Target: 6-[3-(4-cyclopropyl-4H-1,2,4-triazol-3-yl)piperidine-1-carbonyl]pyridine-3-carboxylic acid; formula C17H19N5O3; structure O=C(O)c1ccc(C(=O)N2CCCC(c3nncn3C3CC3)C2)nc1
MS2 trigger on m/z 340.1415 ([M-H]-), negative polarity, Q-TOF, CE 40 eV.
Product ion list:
122.0727 10 C6H8N3-
149.0830 8 C7H9N4-
228.1252 7 C12H14N5-
256.1198 100 C13H14N5O-
Ion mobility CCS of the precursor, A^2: 191.0
